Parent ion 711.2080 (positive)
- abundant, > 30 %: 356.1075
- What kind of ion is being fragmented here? [2M+H]+
- Identify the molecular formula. C15H18FN3O4S
- Instrument: Bruker timsTOF Pro 2
- Energy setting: 20 eV
- CCS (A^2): 242.1
